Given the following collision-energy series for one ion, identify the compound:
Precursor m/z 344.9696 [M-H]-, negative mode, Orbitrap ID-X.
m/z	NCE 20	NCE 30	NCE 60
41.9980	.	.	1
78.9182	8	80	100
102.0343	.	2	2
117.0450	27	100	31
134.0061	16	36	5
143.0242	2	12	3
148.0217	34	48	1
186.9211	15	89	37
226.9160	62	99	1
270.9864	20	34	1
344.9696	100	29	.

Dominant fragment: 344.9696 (C15H10BrN2OS-) at low energy, 78.9182 (Br-) at high energy.
Fragments	226.9160 C8H4BrOS-, 186.9211 C6H4BrS-, 148.0217 C8H6NS-, 143.0242 C8H3N2O-, 134.0061 C7H4NS-, 117.0450 C7H5N2-, 78.9182 Br-
Formula	C15H11BrN2OS
Smiles	c1cc(C#N)ccc1NC(=O)CSc1ccc(Br)cc1
